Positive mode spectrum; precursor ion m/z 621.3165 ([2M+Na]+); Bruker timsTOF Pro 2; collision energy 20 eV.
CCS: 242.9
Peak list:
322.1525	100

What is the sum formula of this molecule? C17H21N3O2.
